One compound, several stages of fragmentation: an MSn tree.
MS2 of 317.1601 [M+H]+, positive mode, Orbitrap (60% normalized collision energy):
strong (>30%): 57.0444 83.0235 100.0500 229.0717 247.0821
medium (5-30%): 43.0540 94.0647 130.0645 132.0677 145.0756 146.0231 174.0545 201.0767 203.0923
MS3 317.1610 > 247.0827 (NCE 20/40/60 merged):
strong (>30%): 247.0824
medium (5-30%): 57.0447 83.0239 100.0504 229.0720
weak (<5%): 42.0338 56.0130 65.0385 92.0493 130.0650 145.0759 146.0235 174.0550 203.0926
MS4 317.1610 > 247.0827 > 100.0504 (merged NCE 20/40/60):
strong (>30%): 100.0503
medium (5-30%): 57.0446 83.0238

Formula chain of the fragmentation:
C16H21N4O3+ -(C5H10)-> C11H11N4O3+
Q: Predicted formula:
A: C16H20N4O3
Q: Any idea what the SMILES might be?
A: c1cc(Nc2nc(=O)[nH]nc2C)ccc1C(=O)OCCCCC
